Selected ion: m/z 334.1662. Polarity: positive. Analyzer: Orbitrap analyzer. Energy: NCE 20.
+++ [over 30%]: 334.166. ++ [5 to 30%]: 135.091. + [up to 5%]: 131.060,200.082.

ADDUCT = [M+H]+
NEUTRAL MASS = 333.1590
CANDIDATE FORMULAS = C19H19N5O (-0.1 ppm), C11H23N7O3S (+1.8 ppm), C16H20FN5O2 (-3.5 ppm), C16H25F2NO2S (+4.6 ppm); 18 CHNOPSFCl formulas within 5 ppm
FORMULA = C19H19N5O
PRECURSOR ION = C19H20N5O+
SMILES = Cc1cc(C(=O)Nc2cc(C)nn2-c2ccccc2)nc(C2CC2)n1
